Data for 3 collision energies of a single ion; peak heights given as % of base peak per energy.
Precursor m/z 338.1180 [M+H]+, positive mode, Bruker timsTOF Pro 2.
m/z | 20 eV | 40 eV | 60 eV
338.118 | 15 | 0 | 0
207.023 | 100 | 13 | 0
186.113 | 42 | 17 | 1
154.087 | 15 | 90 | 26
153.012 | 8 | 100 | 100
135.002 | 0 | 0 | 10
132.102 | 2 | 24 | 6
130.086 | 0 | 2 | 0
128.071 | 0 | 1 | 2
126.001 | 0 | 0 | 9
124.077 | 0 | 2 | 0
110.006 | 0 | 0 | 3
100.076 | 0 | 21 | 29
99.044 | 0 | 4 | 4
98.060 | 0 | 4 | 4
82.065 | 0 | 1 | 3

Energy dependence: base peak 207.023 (C9H7N2O2S+) at low CE -> 153.012 (C6H5N2OS+) at high CE.
Can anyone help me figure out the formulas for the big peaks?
207.023 C9H7N2O2S+, 186.113 C9H16NO3+, 154.087 C8H12NO2+, 153.012 C6H5N2OS+, 135.002 C6H3N2S+, 132.102 C6H14NO2+, 100.076 C5H10NO+
What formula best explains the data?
C15H19N3O4S
Best-matching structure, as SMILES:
COCC1COCCN1C(=O)CCn1cnc2sccc2c1=O
